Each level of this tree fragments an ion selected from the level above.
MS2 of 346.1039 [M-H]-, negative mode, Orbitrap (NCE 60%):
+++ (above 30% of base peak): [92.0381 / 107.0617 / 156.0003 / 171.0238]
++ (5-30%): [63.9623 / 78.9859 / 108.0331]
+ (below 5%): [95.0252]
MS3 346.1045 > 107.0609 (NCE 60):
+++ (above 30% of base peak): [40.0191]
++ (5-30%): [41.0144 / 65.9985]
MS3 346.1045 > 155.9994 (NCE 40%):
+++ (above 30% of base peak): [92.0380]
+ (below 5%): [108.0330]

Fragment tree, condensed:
C14H18F2N3O3S- -(C8H11F2NO3S)-> C6H7N2-
C14H18F2N3O3S- -(C9H14F2NO)-> C5H4N2O2S-
Q: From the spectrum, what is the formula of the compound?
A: C14H19F2N3O3S
Q: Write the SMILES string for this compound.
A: CS(=O)(=O)c1ccnc(NC(=O)NCCC2CCC(F)(F)C2)c1
